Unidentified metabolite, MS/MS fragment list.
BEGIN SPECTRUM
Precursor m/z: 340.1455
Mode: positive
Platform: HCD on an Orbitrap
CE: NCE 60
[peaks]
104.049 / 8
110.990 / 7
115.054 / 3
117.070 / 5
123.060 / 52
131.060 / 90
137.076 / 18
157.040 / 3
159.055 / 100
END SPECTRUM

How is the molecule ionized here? [M+H]+
What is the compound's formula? C19H18FN3O2
Write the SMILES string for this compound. c1(C)cc(CCC(=O)NCc2nccnc2-c2ccoc2)ccc1F
